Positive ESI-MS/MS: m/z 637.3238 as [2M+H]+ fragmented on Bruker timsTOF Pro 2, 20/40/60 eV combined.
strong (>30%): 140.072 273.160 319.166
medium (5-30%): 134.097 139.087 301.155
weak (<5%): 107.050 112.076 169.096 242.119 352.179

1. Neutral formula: C17H22N2O4
2. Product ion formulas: 319.166 C17H23N2O4+, 301.155 C17H21N2O3+, 273.160 C16H21N2O2+, 140.072 C7H10NO2+, 139.087 C7H11N2O+, 134.097 C9H12N+
3. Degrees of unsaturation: 8
4. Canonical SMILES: C1(C(=O)NCC(C)(C(=O)O)c2ccccc2)CCN(C)C(=O)C1
